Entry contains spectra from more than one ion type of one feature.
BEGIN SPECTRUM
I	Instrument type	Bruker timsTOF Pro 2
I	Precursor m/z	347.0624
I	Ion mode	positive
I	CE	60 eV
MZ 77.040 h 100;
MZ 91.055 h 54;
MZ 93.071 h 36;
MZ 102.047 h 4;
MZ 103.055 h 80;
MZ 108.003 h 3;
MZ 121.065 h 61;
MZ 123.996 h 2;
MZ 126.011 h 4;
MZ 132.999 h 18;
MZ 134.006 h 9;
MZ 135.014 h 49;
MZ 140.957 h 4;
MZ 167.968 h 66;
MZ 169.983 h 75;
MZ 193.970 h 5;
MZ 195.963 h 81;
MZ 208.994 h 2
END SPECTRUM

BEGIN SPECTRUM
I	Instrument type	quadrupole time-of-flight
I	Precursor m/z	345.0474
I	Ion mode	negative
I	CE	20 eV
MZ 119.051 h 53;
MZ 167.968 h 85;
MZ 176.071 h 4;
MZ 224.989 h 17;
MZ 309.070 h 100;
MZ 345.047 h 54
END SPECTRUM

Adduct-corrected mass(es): 346.0551 from 347.0624 as [M+H]+, 346.0547 from 345.0474 as [M-H]-.
Which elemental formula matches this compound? C17H15ClN2O2S. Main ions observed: from the [M+H]+ precursor, 195.963 C8H3ClNOS+, 169.983 C7H5ClNS+, 167.968 C7H3ClNS+, 103.055 C8H7+, 77.040 C6H5+. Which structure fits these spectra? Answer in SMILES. CC(c1cccc(O)c1)N(C)C(=O)c1sc2ncccc2c1Cl. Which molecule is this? 3-chloro-N-[1-(3-hydroxyphenyl)ethyl]-N-methylthieno[2,3-b]pyridine-2-carboxamide.
